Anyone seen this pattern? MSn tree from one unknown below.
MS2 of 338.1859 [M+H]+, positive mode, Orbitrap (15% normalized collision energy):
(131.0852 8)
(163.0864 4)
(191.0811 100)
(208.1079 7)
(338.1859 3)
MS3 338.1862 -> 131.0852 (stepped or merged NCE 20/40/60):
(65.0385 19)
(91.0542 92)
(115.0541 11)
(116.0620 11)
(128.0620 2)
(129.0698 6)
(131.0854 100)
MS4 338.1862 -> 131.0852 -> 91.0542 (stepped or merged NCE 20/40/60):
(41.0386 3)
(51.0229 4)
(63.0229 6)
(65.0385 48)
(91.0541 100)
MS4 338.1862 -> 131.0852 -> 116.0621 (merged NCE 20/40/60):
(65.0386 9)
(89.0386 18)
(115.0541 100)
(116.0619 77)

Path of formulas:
C20H24N3O2+ -(C10H13N3O2)-> C10H11+ -(C3H4)-> C7H7+
C20H24N3O2+ -(C10H13N3O2)-> C10H11+ -(CH3)-> C9H8+
MolecularFormula: C20H23N3O2. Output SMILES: O=C(NC1CCCc2ccccc21)C(C)n1nc2c(cc1=O)CCC2.
